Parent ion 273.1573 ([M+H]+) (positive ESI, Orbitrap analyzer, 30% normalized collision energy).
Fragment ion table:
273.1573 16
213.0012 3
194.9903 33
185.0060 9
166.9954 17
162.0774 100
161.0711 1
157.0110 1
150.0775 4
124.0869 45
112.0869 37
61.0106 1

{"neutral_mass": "272.1498", "precursor_ion": "C12H17N8+", "fragments": "162.0774 C7H8N5+, 150.0775 C6H8N5+, 124.0869 C6H10N3+, 112.0869 C5H10N3+", "formula": "C12H16N8", "rdbe": "9", "groups": "pyrimidine", "smiles": "Cc1cc(NCCc2nnc(C)n2C)n2ncnc2n1"}
